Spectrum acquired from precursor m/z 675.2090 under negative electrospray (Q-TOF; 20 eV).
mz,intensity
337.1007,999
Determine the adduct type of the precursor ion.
[2M-H]-
Mass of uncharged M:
338.1078
What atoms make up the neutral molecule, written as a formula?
C16H16F2N2O4
Name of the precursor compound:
3-{3-[4,4-difluoro-3-(hydroxymethyl)piperidine-1-carbonyl]-1,2-oxazol-5-yl}phenol
Proposed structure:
O=C(c1cc(-c2cccc(O)c2)on1)N1CCC(F)(F)C(CO)C1
